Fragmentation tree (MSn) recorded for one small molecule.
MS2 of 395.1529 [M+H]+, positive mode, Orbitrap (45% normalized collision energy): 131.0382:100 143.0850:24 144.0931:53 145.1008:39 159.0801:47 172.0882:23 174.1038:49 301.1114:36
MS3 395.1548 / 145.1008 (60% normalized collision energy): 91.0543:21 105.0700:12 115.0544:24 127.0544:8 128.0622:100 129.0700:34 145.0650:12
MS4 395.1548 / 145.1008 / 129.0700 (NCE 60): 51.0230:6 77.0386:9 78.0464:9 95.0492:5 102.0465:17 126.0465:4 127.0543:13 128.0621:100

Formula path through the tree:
C21H23N4O2S+, minus C10H10N4O2S gives C11H13+, minus CH4 gives C10H9+
FORMULA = C21H22N4O2S
SMILES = c1cc2c(cc1C(=O)CSc1nnc(COc3ccccc3)n1N)CCCC2
